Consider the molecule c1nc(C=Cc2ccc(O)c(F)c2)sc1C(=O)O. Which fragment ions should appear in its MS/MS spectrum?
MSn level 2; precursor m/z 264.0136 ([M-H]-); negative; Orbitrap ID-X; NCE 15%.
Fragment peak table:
strong (>30%): 220.0234
medium (5-30%): 162.0360 56.9803
weak (<5%): 264.0135
